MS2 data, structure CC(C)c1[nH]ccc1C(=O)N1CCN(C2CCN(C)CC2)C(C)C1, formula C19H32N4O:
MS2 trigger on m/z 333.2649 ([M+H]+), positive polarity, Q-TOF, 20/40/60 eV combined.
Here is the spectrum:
93.058	11	C6H7N+
98.097	46	C6H12N+
108.081	18	C7H10N+
136.076	100	C8H10NO+
198.197	26	C11H24N3+
333.266	43	C19H33N4O+
CCS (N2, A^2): 180.8
